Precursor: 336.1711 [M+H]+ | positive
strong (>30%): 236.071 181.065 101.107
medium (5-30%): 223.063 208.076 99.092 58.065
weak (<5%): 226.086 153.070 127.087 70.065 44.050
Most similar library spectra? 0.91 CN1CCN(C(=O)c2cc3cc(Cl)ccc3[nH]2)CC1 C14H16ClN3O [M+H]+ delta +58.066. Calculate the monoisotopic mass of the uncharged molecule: 335.1634. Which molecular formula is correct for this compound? C20H21N3O2. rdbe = 12. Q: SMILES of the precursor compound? CN1CCN(C(=O)c2cc3cc(Oc4ccccc4)ccc3[nH]2)CC1. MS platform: Orbitrap ID-X. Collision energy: NCE 60%.
